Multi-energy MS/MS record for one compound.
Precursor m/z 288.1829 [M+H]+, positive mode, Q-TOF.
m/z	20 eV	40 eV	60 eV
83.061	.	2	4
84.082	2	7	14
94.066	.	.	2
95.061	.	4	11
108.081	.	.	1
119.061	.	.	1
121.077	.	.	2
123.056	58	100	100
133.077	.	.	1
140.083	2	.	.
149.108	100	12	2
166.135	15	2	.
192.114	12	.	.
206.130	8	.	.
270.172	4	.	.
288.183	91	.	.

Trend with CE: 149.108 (C9H13N2+) dominant early, 123.056 (C6H7N2O+) dominant late.
formula	C15H21N5O
smiles	Cc1[nH]nc(C(=O)N2CCCCC2c2ccnn2C)c1C
name	1-(4,5-dimethyl-1H-pyrazole-3-carbonyl)-2-(1-methyl-1H-pyrazol-5-yl)piperidine
